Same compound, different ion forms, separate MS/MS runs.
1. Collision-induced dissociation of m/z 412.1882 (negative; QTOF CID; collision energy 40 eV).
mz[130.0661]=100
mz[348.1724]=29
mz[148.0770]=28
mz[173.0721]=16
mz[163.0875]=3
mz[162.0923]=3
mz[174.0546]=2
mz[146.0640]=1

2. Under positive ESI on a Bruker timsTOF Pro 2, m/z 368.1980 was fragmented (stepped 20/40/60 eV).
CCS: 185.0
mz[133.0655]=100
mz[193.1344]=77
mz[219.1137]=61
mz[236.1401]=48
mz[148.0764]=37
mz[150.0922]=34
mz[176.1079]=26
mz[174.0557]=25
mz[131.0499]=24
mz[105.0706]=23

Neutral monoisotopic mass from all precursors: 367.1900 from 412.1882 as [M+HCOO]-, 367.1907 from 368.1980 as [M+H]+.
Question: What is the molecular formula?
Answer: C21H25N3O3
Question: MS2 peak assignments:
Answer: from the [M+HCOO]- precursor, 348.1724 C21H22N3O2-; 173.0721 C10H9N2O-; 163.0875 C9H11N2O-; 148.0770 C9H10NO-; 130.0661 C9H8N-
Question: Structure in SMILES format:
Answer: CN(C)C(=O)c1cccc(CCNC(=O)NC2c3ccccc3CC2O)c1
